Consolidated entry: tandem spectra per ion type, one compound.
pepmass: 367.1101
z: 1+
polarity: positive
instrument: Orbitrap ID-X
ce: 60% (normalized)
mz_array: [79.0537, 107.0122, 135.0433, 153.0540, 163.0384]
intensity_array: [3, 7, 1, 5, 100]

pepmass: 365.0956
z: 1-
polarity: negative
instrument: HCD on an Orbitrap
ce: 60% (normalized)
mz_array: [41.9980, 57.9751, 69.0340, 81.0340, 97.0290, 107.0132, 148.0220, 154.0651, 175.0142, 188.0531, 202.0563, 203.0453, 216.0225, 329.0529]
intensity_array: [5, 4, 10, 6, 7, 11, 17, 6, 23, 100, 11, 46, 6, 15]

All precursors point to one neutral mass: 366.1028 from 367.1101 as [M+H]+, 366.1029 from 365.0956 as [M-H]-.
- Neutral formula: C20H18N2O3S
- Label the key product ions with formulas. from the [M+H]+ precursor, 163.0384 C9H7O3+, 107.0122 C6H3O2+
- Structure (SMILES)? Cc1ccc(-c2csc(NC(=O)c3ccc4c(c3)OCCO4)n2)c(C)c1
